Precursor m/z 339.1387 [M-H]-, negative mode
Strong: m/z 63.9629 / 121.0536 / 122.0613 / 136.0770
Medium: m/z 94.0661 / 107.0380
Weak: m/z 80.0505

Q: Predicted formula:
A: C16H24N2O4S
Q: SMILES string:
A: Cn1ccc(CS(=O)(=O)CC(=O)NCC2CCCCC2)cc1=O
Q: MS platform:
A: Bruker timsTOF Pro 2
Q: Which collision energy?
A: 40 eV
Q: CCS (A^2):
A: 182.8
